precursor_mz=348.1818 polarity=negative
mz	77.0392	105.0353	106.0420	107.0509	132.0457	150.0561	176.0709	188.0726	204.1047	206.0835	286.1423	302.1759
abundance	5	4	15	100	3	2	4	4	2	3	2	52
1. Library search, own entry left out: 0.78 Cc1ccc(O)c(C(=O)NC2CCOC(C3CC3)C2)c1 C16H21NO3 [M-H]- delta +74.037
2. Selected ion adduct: [M+HCOO]-
3. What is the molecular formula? C18H25NO3
4. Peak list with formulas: 302.1759 C18H24NO3-, 188.0726 C11H10NO2-, 176.0709 C10H10NO2-, 107.0509 C7H7O-, 106.0420 C7H6O-, 105.0353 C7H5O-, 77.0392 C6H5-
5. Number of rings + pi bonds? 7
6. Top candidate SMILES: Cc1ccc(O)cc1C(=O)NC1CCOC2(CCCCC2)C1
7. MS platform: Bruker timsTOF Pro 2
8. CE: 60 eV
9. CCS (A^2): 188.7
